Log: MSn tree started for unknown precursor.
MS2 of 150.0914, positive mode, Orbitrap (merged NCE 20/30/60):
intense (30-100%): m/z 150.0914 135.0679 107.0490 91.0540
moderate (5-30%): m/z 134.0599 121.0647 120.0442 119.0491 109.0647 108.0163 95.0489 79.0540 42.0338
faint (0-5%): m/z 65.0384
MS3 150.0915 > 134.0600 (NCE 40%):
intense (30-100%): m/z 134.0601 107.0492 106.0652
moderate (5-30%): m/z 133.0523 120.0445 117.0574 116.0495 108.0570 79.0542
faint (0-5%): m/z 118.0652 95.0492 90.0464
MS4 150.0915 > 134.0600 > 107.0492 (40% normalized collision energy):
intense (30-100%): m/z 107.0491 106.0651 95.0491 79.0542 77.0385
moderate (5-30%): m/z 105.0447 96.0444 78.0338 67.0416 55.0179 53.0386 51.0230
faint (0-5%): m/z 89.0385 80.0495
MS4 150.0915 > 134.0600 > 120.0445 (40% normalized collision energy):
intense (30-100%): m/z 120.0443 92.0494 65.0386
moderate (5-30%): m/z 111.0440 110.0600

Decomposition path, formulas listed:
C9H12NO+ -(CH4)-> C8H8NO+ -(CHN)-> C7H7O+
C9H12NO+ -(CH4)-> C8H8NO+ -(CH2)-> C7H6NO+
1. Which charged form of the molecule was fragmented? [M+H-H2O]+
2. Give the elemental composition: C9H13NO2
3. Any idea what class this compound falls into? Benzenoids > Phenols > 1-hydroxy-2-unsubstituted benzenoids
4. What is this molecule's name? (-)-Synephrine
5. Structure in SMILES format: CNCC(O)c1ccc(O)cc1
